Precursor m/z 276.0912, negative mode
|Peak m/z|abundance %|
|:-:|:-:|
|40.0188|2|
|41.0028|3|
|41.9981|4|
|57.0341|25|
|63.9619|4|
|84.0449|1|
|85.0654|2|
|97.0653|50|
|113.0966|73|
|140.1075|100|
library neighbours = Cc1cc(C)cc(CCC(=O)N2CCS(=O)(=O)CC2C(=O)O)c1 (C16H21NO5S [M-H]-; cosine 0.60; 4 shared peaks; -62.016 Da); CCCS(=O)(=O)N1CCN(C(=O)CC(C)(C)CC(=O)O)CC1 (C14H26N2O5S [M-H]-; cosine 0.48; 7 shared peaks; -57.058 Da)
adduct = [M-H]-
formula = C11H19NO5S
fragments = 140.1075 C8H14NO-; 113.0966 C7H13O-; 97.0653 C6H9O-
smiles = CCCCCC(=O)N1CCS(=O)(=O)CC1C(=O)O
instrument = Orbitrap ID-X
collision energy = 60% (normalized)
